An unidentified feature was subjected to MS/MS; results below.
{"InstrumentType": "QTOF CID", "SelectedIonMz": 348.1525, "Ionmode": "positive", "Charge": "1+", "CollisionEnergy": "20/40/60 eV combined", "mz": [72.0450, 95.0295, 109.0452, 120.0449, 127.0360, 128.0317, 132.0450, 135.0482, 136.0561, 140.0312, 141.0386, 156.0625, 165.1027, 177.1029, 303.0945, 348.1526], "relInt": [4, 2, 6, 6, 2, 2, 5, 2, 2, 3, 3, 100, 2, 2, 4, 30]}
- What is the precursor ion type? [M+H]+
- Proposed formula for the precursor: C18H20F2N3O2+
- Exercise: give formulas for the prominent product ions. 303.0945 C16H13F2N2O2+; 156.0625 C8H8F2N+; 141.0386 C7H5F2N+; 140.0312 C7H4F2N+; 132.0450 C8H6NO+; 120.0449 C7H6NO+; 109.0452 C7H6F+; 72.0450 C3H6NO+
- Which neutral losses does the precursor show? C2H7N (dimethylamine or ethylamine) to 303.0945
- What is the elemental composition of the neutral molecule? C18H19F2N3O2
- Rings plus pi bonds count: 10
- Which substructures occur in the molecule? amide, aniline nitrogen, benzene ring, aryl fluoride
- Canonical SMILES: O=C(CN(C)c1c(F)cccc1F)Nc1ccc(C(=O)N(C)C)cc1
